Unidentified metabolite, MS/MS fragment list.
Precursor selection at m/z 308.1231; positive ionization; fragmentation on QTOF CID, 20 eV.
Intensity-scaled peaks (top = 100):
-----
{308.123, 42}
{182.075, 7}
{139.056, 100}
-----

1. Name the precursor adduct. [M+H]+
2. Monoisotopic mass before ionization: 307.1155
3. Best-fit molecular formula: C15H18FN3OS
4. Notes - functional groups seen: methoxy; thioether; benzene ring; aryl fluoride
5. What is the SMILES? COc1ccc(CSc2nnc3n2CCCCC3)cc1F
